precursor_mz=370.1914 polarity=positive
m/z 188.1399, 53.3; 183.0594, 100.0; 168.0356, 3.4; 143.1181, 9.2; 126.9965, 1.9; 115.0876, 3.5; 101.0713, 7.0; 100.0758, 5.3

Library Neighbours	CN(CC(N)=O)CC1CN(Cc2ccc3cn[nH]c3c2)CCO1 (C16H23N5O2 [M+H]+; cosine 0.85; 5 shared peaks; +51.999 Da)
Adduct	[M+H]+
Candidate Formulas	C16H24F5N3O (+0.5 ppm), C13H28FN5O4S (-1.3 ppm), C16H27N5O3S (+1.8 ppm); 49 CHNOPSFCl formulas within 10 ppm
Formula	C16H27N5O3S
Fragments	188.1399 C8H18N3O2+, 183.0594 C8H11N2OS+, 143.1181 C7H15N2O+
Smiles	CN(CC(N)=O)CC1CN(C(=O)Nc2ncc(C(C)(C)C)s2)CCO1
Name	N-(5-tert-butyl-1,3-thiazol-2-yl)-2-{[(carbamoylmethyl)(methyl)amino]methyl}morpholine-4-carboxamide
Instrument	Bruker timsTOF Pro 2
Collision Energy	40 eV
Ccs	186.3
